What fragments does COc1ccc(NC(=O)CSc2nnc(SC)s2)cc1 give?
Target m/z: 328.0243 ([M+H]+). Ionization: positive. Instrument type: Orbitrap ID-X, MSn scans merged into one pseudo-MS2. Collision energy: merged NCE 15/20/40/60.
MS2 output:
INTENSE, above 30% of base peak: 204.956 129.012 74.006 101.017 74.990 | MODERATE, 5-30%: 73.011 46.995 44.979 90.967 328.024 162.055 42.034
